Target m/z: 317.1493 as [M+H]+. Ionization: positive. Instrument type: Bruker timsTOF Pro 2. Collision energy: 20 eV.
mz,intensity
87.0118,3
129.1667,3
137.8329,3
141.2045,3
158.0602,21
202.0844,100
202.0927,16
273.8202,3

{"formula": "C17H20N2O4", "smiles": "c1cccc2c1CC(CCC(=O)N1CCCC1C(=O)O)C(=O)N2", "name": "(2R)-1-[3-(2-oxo-1,2,3,4-tetrahydroquinolin-3-yl)propanoyl]pyrrolidine-2-carboxylic acid"}
